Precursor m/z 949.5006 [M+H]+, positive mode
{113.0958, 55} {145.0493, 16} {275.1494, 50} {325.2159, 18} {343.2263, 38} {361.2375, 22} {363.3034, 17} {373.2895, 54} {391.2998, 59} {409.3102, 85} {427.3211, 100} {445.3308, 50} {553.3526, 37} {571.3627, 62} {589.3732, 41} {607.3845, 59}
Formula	C46H76O20
Fragments	571.3627 C34H51O7+; 427.3211 C28H43O3+; 409.3102 C28H41O2+
Smiles	O1C(CO)C(OC2OC(CO)C(O)C(O)C2O)C(O)C(O)C1OC1C(CO)OC(OC2CC(O)C3(C)C4CCC5(C)C(C(C)C(O)CC(C)=C(C)C)CCC5C4C4OC4C3(O)C2)C(O)C1O
Instrument	Orbitrap ID-X
Collision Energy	15% (normalized)
